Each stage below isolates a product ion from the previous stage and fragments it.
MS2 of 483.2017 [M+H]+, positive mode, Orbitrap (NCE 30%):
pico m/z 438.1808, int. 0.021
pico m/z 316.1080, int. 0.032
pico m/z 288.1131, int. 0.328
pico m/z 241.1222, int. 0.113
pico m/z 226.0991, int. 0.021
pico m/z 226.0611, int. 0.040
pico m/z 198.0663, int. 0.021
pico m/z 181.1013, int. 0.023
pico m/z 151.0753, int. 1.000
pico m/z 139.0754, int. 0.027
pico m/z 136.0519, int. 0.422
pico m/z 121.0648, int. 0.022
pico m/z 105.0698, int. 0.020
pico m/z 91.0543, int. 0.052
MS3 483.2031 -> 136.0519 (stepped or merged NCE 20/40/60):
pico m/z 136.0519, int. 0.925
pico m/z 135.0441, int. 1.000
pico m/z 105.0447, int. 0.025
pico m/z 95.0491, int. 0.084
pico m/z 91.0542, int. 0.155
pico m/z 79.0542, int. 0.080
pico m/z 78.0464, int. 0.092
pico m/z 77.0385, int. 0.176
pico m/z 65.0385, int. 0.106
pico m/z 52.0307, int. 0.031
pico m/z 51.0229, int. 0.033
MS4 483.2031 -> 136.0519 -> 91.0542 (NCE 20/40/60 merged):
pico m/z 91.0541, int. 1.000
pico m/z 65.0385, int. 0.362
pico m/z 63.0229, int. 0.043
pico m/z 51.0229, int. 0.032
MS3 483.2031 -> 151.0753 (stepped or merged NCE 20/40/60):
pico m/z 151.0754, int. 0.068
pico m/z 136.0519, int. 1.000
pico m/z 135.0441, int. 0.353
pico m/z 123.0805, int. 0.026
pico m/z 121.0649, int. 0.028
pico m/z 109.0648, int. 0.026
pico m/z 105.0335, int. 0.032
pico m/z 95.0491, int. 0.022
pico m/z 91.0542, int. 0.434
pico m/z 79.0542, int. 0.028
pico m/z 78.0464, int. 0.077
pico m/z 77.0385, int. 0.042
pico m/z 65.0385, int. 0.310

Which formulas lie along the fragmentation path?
C28H27N4O4+ -(C20H19N4O2)-> C8H8O2+ -(CHO2)-> C7H7+
C28H27N4O4+ -(C19H16N4O2)-> C9H11O2+
Give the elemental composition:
C28H26N4O4
Please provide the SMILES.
COc1cccc(CNC(=O)Cn2c3ccccc3c3ncn(Cc4ccccc4)c(=O)c32)c1OC
